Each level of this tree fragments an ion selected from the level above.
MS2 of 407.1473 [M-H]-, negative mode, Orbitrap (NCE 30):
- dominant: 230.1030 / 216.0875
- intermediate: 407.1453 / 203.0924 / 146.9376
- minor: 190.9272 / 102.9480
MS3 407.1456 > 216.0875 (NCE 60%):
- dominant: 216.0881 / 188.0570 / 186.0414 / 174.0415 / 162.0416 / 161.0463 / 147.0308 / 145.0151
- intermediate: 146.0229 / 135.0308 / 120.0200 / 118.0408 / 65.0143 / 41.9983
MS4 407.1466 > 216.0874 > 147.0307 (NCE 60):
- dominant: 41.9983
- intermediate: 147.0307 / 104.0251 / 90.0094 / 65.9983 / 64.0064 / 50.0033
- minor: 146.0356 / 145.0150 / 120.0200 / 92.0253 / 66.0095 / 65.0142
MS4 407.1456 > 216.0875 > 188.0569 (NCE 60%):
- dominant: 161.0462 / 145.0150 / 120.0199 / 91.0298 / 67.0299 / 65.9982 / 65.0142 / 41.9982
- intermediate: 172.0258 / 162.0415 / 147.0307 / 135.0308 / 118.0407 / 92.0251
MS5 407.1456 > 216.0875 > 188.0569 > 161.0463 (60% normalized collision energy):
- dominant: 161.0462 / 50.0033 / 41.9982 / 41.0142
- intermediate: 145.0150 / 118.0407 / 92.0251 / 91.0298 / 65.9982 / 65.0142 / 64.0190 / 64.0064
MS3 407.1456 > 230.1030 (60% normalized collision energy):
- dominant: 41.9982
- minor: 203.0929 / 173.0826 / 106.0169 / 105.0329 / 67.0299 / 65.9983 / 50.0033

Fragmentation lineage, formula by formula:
C20H19N6O4- -(C10H9NO3)-> C10H10N5O- -(C4H7N)-> C6H3N4O-
C20H19N6O4- -(C10H9NO3)-> C10H10N5O- -(C2H4)-> C8H6N5O- -(CHN)-> C7H5N4O-
C20H19N6O4- -(C9H7NO3)-> C11H12N5O-
Formula: C20H20N6O4
Smiles: COC(=O)c1ccc(NC(=O)Cn2cnc3nc(N4CCCC4)ncc3c2=O)cc1
